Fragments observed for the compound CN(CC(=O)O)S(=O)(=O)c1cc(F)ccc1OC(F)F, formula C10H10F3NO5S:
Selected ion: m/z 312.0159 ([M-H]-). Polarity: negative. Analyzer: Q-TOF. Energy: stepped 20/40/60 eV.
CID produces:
91.0189; 2 [C6H3O-]
111.0254; 100 [C6H4FO-]
124.0327; 2 [C7H5FO-]
154.0679; 7
161.0223; 20 [C7H4F3O-]
174.9872; 3 [C6H4FO3S-]
204.0142; 7 [C7H7FNO3S-]
224.9840; 38 [C7H4F3O3S-]
254.0104; 3 [C8H7F3NO3S-]
312.0163; 9 [C10H9F3NO5S-]
